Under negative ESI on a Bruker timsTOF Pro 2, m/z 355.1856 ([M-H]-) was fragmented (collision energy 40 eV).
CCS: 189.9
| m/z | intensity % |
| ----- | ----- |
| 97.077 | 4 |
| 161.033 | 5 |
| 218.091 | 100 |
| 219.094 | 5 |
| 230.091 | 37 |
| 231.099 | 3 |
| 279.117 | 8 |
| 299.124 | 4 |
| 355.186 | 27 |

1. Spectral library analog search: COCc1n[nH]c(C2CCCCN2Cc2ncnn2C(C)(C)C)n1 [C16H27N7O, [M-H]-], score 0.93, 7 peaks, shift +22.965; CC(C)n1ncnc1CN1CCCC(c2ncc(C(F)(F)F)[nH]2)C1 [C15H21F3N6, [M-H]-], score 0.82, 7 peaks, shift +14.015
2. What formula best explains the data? C16H23F3N6
3. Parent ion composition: C16H22F3N6-
4. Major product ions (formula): 279.117 C12H13F2N6-; 230.091 C10H11F3N3-; 218.091 C9H11F3N3-
5. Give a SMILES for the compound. CC(C)(C)n1ncnc1CN1CCCC(c2ncc(C(F)(F)F)[nH]2)C1
6. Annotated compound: 1-[(1-tert-butyl-1H-1,2,4-triazol-5-yl)methyl]-3-[5-(trifluoromethyl)-1H-imidazol-2-yl]piperidine
